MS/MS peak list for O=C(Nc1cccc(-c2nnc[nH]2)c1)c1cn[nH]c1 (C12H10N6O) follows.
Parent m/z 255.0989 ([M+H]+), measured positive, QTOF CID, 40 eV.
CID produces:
tall (above 30% of base peak): 95.0241 [C4H3N2O+], 161.0827 [C8H9N4+]
medium (5-30%): 92.0498 [C6H6N+], 119.0607, 134.0718, 144.0558 [C8H6N3+]
short (below 5%): 106.0651, 107.0609, 117.0453, 118.0527, 187.0622 [C9H7N4O+]
